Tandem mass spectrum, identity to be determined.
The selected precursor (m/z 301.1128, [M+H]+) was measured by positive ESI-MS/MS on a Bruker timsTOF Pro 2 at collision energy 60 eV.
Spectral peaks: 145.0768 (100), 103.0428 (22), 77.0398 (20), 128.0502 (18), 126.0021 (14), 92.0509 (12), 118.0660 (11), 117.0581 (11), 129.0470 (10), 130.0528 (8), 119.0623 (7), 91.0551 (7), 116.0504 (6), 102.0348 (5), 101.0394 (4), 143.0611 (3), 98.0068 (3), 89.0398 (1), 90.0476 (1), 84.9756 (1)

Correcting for [M+H]+, the parent compound comes out at 301.1128 - 1.0073 = 300.1055 Da.
Mass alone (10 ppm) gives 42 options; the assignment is C15H16N4OS, error +3.5 ppm, RDBE 10.
Key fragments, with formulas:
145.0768 C9H9N2+, loss of C6H8N2OS
130.0528 C8H6N2+, loss of C7H11N2OS
129.0470 C5H9N2S+, loss of C10H8N2O
128.0502 C9H6N+, loss of C6H11N3OS
126.0021 C5H4NOS+, loss of C10H13N3
116.0504 C8H6N+, loss of C7H11N3OS
77.0398 C6H5+, loss of C9H12N4OS; phenyl
Spectrum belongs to N,2-dimethyl-N-[(1-methyl-1H-1,3-benzodiazol-2-yl)methyl]-1,3-thiazole-4-carboxamide (C15H16N4OS); structure given as Cc1nc(C(=O)N(C)Cc2nc3ccccc3n2C)cs1.
